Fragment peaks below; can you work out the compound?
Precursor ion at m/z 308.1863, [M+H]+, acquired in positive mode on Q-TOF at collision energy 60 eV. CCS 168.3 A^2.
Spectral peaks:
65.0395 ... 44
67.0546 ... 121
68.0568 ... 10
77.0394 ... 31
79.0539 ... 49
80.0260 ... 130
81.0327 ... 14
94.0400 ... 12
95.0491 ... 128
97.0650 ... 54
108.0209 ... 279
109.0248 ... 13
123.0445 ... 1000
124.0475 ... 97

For [M+H]+ the neutral molecule weighs 308.1863 - 1.0073 = 307.1790.
The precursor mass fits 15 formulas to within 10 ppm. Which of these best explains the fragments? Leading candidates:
C10H25N7O2S -0.1 ppm, 78%
C17H25NO4 +2.2 ppm, 94%
C15H22FN5O -5.9 ppm, 94%
Fragment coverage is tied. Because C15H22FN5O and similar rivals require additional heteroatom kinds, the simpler C17H25NO4 is chosen (+2.2 ppm; RDBE 6).
Explained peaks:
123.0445 C7H7O2+, loss of C10H19NO2
108.0209 C6H4O2+, loss of C11H22NO2
95.0491 C6H7O+, loss of C11H19NO3
80.0260 C5H4O+, loss of C12H22NO3
67.0546 C5H7+, loss of C12H19NO4
Substructure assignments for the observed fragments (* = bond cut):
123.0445 *C(=O)c1ccoc1CC
108.0209 *Cc1occc1C(*)=O
95.0491 *c1ccoc1CC
80.0260 *Cc1occc1*
The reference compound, C1COCC2(C1)CN(C(=O)c1ccoc1CC)CC(C)(C)O2, has the formula C17H25NO4.
